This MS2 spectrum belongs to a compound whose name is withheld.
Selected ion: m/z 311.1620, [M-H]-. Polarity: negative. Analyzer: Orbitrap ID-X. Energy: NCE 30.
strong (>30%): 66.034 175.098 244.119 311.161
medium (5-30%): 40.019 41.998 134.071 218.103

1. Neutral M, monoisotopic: 312.1699
2. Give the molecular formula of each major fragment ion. 244.119 C12H14N5O-; 175.098 C9H11N4-; 66.034 C4H4N-
3. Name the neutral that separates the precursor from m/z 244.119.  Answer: C4H5N
4. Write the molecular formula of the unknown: C16H20N6O
5. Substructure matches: amide; pyrazole
6. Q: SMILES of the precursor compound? Cc1nn(C)c(C)c1-c1cc(C(=O)NCCn2cccc2)[nH]n1
